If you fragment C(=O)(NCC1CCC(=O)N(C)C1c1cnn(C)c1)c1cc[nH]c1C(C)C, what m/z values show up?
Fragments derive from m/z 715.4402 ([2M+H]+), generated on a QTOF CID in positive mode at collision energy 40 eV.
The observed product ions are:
#mz,RelativeIntensity,ion
133.076,0.03,C8H9N2+
136.076,0.13,C8H10NO+
175.087,0.02,C10H11N2O+
194.129,0.56,C10H16N3O+
206.129,1.00,C11H16N3O+
223.156,0.05,C11H19N4O+
329.197,0.03,C18H25N4O2+
358.224,0.19,C19H28N5O2+
CCS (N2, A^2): 275.7
